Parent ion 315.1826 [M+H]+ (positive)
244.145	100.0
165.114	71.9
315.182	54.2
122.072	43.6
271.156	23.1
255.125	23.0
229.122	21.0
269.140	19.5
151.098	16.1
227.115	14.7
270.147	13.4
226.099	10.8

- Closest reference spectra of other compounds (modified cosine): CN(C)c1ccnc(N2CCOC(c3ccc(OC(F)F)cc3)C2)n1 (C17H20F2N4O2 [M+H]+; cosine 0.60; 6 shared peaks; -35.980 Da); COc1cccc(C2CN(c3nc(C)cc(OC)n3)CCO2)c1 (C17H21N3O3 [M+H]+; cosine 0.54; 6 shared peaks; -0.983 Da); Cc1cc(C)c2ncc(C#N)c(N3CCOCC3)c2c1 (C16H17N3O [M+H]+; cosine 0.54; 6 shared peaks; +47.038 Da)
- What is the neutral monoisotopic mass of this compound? 314.1743
- Which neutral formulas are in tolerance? C17H22N4O2 (+3.3 ppm), C9H27ClN8S (-4.7 ppm), C9H26N6O4S (+5.4 ppm), C16H26O6 (+7.6 ppm), C12H20F2N8 (-8.2 ppm); 27 CHNOPSFCl formulas within 10 ppm
- Best-fit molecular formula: C17H22N4O2
- Which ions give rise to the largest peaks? 271.156 C15H19N4O+, 255.125 C14H15N4O+, 244.145 C14H18N3O+, 165.114 C8H13N4+, 122.072 C6H8N3+
- Structure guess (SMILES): COc1cccc(C2CN(c3ccnc(N(C)C)n3)CCO2)c1
- Instrument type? Bruker timsTOF Pro 2
- Which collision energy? 40 eV
- Collision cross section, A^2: 178.8
